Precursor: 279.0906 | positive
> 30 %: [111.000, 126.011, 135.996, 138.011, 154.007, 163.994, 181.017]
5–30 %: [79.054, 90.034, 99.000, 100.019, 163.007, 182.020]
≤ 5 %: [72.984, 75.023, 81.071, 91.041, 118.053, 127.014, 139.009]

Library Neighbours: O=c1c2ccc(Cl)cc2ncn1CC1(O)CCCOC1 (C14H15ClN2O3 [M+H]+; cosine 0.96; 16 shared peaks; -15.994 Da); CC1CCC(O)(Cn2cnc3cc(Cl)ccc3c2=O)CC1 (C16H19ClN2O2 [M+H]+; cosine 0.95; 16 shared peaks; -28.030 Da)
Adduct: [M+H]+
Neutral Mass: 278.0822
Formula: C14H15ClN2O2
Fragments: 181.017 C8H6ClN2O+, 163.007 C8H4ClN2+, 79.054 C6H7+
Groups: alcohol; benzene ring; pyrimidine; aryl chloride
Smiles: O=c1c2cc(Cl)ccc2ncn1CC1(O)CCCC1
Name: 6-chloro-3-[(1-hydroxycyclopentyl)methyl]-3,4-dihydroquinazolin-4-one
Instrument: Bruker timsTOF Pro 2
Collision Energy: 60 eV
